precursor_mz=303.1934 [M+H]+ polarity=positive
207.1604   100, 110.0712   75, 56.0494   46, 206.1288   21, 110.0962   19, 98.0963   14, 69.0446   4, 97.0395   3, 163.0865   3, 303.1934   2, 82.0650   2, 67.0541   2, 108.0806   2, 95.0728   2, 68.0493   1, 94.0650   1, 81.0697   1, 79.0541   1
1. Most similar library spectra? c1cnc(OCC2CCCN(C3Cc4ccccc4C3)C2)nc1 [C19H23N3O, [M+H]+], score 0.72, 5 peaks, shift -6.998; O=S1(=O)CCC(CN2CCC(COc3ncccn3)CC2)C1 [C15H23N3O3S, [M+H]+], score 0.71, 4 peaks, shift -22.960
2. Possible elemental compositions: C17H25F3O (+1.2 ppm), C15H22N6O (+2.0 ppm), C14H26F4O2 (-2.5 ppm), C15H30N2S2 (+3.6 ppm), C14H27ClN4O (-4.0 ppm); 8 CHNOPSFCl formulas within 5 ppm
3. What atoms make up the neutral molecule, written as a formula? C15H22N6O
4. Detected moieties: tertiary amine, piperidine, pyrimidine
5. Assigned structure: Cc1nnc(CN2CCC(COc3ncccn3)CC2)n1C
6. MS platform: Orbitrap ID-X, MSn scans merged into one pseudo-MS2
7. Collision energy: merged NCE 15/20/40/60
